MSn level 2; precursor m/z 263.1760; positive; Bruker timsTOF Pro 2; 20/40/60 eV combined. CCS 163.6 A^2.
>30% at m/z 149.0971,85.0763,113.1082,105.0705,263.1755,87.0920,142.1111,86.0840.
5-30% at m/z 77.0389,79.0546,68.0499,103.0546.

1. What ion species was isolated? [M+H]+
2. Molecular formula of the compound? C15H22N2O2
3. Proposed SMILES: C1CNCCN1C(=O)C(C)Oc1ccc(C)cc1C
4. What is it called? 2-(2,4-dimethylphenoxy)-1-(piperazin-1-yl)propan-1-one
